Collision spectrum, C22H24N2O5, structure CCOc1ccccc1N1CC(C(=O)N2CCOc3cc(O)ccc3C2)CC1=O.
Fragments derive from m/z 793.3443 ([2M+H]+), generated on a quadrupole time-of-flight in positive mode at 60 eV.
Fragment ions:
150.0920 100 C9H12NO+
248.0929 24 C13H14NO4+
397.1765 16 C22H25N2O5+
275.1395 8 C15H19N2O3+
122.0604 3 C7H8NO+
126.0569 2 C6H8NO2+
